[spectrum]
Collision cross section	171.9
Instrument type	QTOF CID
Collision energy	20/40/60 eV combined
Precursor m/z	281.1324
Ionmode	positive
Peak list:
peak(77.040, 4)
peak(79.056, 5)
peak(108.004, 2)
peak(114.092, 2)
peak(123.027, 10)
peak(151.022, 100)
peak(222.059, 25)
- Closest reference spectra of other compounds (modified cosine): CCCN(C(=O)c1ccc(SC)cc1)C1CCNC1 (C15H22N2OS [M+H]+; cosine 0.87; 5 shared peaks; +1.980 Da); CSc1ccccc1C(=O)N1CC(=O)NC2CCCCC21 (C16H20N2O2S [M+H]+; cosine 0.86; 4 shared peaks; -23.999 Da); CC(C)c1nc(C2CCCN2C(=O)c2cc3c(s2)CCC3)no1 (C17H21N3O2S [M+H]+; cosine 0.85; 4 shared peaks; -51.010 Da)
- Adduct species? [M+H]+
- Formula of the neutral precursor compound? C14H20N2O2S
- Major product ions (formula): 222.059 C11H12NO2S+; 151.022 C8H7OS+; 123.027 C7H7S+
- Which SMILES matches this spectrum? CSc1ccc(C(=O)NCCC(=O)NC(C)C)cc1
